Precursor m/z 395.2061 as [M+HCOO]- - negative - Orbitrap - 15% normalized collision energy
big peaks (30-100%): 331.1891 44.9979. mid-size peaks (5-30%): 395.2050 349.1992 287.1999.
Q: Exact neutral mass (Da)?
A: 350.2093
Q: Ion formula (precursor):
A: C21H31O7-
Q: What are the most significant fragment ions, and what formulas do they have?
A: 331.1891 C20H27O4-; 287.1999 C19H27O2-; 44.9979 CHO2-
Q: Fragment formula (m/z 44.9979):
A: CHO2-
Q: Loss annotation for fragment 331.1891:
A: CH4O3
Q: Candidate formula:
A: C20H30O5
Q: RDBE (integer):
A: 6
Q: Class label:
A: Gamma butyrolactones
Q: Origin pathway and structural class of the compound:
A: Terpenoids; Diterpenoids; Labdane diterpenoids
Q: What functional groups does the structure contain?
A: lactone; alcohol
Q: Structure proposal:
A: C=C1CCC2C(C)(CO)C(O)CCC2(C)C1CC=C1C(=O)OCC1O
Q: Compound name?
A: Andropanolide
